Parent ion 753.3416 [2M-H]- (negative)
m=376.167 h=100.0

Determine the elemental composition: C22H23N3O3
Precursor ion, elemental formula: C44H45N6O6-
Instrument: Bruker timsTOF Pro 2
Collision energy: 20 eV
Collision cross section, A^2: 266.9
